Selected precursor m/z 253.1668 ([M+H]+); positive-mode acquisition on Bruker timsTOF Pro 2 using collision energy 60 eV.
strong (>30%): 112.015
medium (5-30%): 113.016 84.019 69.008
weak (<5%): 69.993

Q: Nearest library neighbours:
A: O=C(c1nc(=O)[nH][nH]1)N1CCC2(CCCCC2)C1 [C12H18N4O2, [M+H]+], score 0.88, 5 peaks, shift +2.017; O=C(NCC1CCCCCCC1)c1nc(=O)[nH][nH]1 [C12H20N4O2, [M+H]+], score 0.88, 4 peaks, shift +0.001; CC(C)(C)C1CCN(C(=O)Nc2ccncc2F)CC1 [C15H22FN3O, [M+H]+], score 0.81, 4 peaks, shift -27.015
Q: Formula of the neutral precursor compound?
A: C12H20N4O2
Q: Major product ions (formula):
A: 112.015 C3H2N3O2+, 84.019 C2H2N3O+, 69.008 C2HN2O+
Q: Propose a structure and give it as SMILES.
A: CCC(CC)C1CCN(C(=O)c2nc(=O)[nH][nH]2)C1
